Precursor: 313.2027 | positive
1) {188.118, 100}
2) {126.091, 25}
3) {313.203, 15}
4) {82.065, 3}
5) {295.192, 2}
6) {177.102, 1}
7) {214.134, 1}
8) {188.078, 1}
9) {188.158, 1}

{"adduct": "[M+H]+", "formula": "C18H24N4O", "precursor_ion": "C18H25N4O+", "smiles": "Cc1cc(C)n(-c2ccccc2NC(=O)CCC2CCNC2)n1", "instrument": "Orbitrap ID-X", "collision_energy": "20% (normalized)"}
